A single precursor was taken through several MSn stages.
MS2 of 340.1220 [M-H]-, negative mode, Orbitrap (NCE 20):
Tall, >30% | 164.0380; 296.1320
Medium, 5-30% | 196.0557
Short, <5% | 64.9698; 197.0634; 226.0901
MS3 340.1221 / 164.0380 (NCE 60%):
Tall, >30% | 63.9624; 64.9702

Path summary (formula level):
C16H22NO5S-, minus C11H12O2 gives C5H10NO3S-
formula: C16H23NO5S
smiles: Cc1cc(C)c(S(=O)(=O)N(C)C2CCOC2)c(C)c1CC(=O)O
name: 2-{2,4,6-trimethyl-3-[methyl(oxolan-3-yl)sulfamoyl]phenyl}acetic acid
